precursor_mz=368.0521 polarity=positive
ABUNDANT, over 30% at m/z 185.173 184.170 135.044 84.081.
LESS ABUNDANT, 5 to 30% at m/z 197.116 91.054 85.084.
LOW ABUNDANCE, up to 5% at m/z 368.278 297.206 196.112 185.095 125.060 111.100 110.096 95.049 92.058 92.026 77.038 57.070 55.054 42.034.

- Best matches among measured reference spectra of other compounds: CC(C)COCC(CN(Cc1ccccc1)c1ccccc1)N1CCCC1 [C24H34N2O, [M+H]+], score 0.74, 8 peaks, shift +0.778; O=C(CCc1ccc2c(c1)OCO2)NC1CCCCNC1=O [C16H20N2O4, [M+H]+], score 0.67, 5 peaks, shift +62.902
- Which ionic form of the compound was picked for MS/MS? [M+H]+
- What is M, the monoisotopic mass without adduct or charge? 367.0434
- Assigned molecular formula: C20H14ClNO2S
- Label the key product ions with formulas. 135.044 C8H7O2+; 95.049 C6H7O+; 91.054 C7H7+
- What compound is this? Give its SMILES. COc1ccc(C(=O)N2c3ccccc3Sc3ccc(Cl)cc32)cc1
- Name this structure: Tubulin inhibitor 6
- Which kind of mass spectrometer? Orbitrap ID-X
- Collision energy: NCE 20/30/60 merged
